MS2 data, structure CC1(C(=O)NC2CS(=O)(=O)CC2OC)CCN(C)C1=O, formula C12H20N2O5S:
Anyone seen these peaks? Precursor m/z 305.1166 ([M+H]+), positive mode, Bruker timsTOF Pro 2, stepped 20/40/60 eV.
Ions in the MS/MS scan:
| m/z | rel. int. | ion |
|---|---|---|
| 84.0810 | 5 | C5H10N+ |
| 112.0762 | 53 | C6H10NO+ |
| 139.0871 | 22 | C7H11N2O+ |
| 140.0708 | 4 | C7H10NO2+ |
| 149.0269 | 5 | C5H9O3S+ |
| 273.0913 | 39 | C11H17N2O4S+ |
| 287.1070 | 31 | C12H19N2O4S+ |
| 305.1170 | 100 | C12H21N2O5S+ |
